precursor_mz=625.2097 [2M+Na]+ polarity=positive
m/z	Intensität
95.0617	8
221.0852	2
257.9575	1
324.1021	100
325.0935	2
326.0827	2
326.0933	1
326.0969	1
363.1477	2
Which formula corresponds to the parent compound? C13H15N7S
Determine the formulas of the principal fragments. 95.0617 C5H7N2+
Structural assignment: CCn1c(SCc2cnn(C)c2)nnc1-c1cnccn1
Which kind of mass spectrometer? Bruker timsTOF Pro 2
Collision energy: 40 eV
Collision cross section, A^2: 233.8
